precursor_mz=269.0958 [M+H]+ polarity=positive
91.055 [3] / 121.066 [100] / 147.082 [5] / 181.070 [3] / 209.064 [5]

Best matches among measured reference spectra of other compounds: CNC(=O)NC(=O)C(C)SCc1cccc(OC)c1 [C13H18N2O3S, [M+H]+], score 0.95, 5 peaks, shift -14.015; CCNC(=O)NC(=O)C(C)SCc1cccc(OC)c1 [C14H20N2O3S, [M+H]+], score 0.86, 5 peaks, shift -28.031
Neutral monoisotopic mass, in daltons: 268.0882
Give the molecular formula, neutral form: C12H16N2O3S
Which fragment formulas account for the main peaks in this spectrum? 209.064 C11H13O2S+; 121.066 C8H9O+; 91.055 C7H7+
Ring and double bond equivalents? 6
Structural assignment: COc1cccc(CSC(C)C(=O)NC(N)=O)c1
Known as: (2-{[(3-methoxyphenyl)methyl]sulfanyl}propanoyl)urea
Instrument: Bruker timsTOF Pro 2
CE: 20 eV
